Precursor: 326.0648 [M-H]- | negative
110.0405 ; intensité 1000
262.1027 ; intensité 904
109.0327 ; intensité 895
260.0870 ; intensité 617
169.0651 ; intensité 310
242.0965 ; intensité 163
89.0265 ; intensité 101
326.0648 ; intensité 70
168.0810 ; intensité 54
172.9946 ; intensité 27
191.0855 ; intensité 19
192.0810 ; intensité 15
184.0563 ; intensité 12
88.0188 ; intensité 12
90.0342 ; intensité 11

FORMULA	C18H14FNO2S
FRAGMENTS	110.0405 C6H5FN-, 89.0265 C6H3N-
SMILES	O=S(=O)(Nc1cccc(F)c1)c1ccc(-c2ccccc2)cc1
NAME	N-(3-fluorophenyl)biphenyl-4-sulfonamide
INSTRUMENT	Orbitrap ID-X
COLLISION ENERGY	NCE 60
